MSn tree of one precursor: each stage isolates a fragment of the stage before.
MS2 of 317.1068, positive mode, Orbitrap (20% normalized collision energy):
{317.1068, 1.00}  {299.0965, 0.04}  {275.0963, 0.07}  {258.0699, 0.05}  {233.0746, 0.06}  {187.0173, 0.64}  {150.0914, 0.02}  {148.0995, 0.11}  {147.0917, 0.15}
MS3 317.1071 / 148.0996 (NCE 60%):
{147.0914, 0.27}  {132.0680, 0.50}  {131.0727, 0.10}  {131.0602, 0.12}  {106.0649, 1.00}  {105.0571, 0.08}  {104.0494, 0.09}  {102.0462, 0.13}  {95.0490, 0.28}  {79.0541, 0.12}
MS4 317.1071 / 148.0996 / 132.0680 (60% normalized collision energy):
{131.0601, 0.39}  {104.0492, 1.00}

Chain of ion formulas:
C15H17N4O2S+, minus C6H5N2O2S gives C9H12N2+, minus CH4 gives C8H8N2+
Adduct	[M+H]+
Formula	C15H16N4O2S
Smiles	CC(=O)Nc1nc(C(=O)Nc2ccc3c(c2)N(C)CC3)cs1
